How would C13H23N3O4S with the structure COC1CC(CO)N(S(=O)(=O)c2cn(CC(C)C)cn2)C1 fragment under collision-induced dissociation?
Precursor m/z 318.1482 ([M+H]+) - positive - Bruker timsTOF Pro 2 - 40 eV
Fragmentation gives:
LARGE [>30%]: 187.0543 | MEDIUM [5-30%]: 80.0500 / 82.0658 / 84.0812 / 100.0764 / 114.0919 / 114.9968 / 123.0931 / 125.1086 / 130.9920 / 149.0023 / 155.0647 / 171.0596 / 205.0650
